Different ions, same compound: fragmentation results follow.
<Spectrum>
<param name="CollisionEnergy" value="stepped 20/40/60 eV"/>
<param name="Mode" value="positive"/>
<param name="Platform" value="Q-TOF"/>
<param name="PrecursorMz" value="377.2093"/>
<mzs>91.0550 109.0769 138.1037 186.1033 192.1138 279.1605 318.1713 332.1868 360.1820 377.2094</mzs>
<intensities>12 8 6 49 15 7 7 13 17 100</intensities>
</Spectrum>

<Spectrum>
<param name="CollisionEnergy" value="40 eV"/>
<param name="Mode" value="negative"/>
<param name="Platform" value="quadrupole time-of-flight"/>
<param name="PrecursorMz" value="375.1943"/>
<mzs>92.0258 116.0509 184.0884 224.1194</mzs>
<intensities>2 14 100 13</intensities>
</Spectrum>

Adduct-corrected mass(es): 376.2020 from 377.2093 as [M+H]+, 376.2016 from 375.1943 as [M-H]-.
{"formula": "C21H24N6O", "fragments": "from the [M+H]+ precursor, 360.1820 C21H22N5O+; 332.1868 C20H22N5+; 192.1138 C10H14N3O+; 186.1033 C11H12N3+; 91.0550 C7H7+", "smiles": "CCn1cc(C2NC(=O)CCC2Nc2ccnc(Cc3ccccc3)n2)cn1"}
